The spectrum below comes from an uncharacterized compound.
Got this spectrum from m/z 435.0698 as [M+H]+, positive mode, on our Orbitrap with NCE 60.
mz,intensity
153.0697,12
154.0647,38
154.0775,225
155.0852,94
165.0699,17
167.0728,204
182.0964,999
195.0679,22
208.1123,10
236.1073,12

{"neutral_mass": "434.0630", "formula": "C23H19BrN2O2", "rdbe": "15", "groups": "amide, lactam, benzene ring, aryl bromide", "smiles": "O=C(Nc1ccccc1Br)C1CC(=O)N(c2ccc3c4c(cccc24)CC3)C1"}
